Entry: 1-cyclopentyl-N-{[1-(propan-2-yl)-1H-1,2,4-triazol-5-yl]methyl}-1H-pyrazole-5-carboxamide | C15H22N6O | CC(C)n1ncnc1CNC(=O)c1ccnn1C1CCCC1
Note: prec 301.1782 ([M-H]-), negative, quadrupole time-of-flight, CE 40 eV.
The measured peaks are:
strong (>30%): 67.031 [C3H3N2-] 83.062 108.082
medium (5-30%): 95.036 [C3H3N4-] 110.035 [C4H4N3O-] 110.072 [C5H8N3-] 123.031 [C4H3N4O-] 178.098 [C9H12N3O-] 191.067 [C7H7N6O-] 233.115 [C10H13N6O-] 259.132 [C12H15N6O-]
weak (<5%): 65.015 [C3HN2-] 68.025 [C2H2N3-] 98.036
Collision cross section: 175.3
